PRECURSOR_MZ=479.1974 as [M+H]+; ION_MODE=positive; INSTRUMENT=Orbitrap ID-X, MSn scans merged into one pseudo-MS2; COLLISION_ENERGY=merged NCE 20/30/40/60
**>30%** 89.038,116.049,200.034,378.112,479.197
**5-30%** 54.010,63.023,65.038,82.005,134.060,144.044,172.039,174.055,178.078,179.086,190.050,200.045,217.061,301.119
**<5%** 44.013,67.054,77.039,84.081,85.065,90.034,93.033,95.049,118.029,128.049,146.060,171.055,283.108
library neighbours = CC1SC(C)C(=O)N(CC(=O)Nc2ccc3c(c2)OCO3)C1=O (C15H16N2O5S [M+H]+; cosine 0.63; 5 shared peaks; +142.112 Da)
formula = C30H26N2O4
fragments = 378.112 C25H16NO3+, 301.119 C16H17N2O4+, 200.034 C11H6NO3+, 116.049 C8H6N+, 89.038 C7H5+
smiles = O=C(NCC1CCCO1)c1cccc(N2C(=O)C3C4c5ccccc5C(c5ccccc54)C3C2=O)c1
